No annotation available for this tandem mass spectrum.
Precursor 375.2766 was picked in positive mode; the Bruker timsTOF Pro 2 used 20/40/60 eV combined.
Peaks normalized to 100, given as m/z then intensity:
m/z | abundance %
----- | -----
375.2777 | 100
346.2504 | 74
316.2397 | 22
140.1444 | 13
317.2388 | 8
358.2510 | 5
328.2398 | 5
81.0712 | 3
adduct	[M+H]+
formula	C21H34N4O2
smiles	CC(C)C1CCCCCN1C(=O)Cn1cnc2c1CCNC21CCOCC1
